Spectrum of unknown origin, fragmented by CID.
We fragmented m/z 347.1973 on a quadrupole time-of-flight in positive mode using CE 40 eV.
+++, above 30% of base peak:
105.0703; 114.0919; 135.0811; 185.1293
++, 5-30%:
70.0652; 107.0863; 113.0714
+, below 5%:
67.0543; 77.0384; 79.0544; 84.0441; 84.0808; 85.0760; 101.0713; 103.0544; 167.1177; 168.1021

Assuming [M+H]+, what neutral mass results? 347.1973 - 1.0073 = 346.1900 Da.
Considering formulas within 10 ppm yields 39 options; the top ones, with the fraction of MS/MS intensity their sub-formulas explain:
C19H26N2O4 +2.2 ppm, 98%
C12H23FN8O3 +6.7 ppm, 99%
C14H24F2N6O2 -8.3 ppm, 99%
C15H28FN4O2P -9.7 ppm, 99%
C15H22N8O2 +10.0 ppm, 98%
Coverage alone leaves C19H26N2O4 and C12H23FN8O3 tied. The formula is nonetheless C19H26N2O4 (+2.2 ppm, RDBE 8).
Reading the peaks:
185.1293 C9H17N2O2+, loss of C10H10O2
135.0811 C9H11O+, loss of C10H16N2O3
114.0919 C6H12NO+, loss of C13H15NO3
113.0714 C5H9N2O+, loss of C14H18O3
107.0863 C8H11+, loss of C11H16N2O4
105.0703 C8H9+, loss of C11H18N2O4
70.0652 C4H8N+, loss of C15H19NO4; pyrrolinium (proline/pyrrolidine immonium)
The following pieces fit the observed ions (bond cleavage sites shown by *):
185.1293 *NC1CCN(C2CCOCC2)C1=O
135.0811 *Cc1cc(C)ccc1OC
114.0919 *CN(*)C1CCOCC1
107.0863 *Cc1cc(C)ccc1*
Correct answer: COc1ccc(C)cc1CC(=O)NC1CCN(C2CCOCC2)C1=O with formula C19H26N2O4
